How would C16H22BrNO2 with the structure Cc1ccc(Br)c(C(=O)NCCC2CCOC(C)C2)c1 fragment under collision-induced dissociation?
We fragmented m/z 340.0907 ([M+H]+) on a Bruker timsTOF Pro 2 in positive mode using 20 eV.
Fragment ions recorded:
196.9602 / 100 C8H6BrO+; 340.0910 / 25 C16H23BrNO2+; 213.9867 / 17 C8H9BrNO+; 225.9870 / 8 C9H9BrNO+; 322.0810 / 7 C16H21BrNO+; 109.1017 / 7 C8H13+; 310.0809 / 3 C15H21BrNO+; 126.1284 / 3 C8H16N+
Ion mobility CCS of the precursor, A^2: 172.8
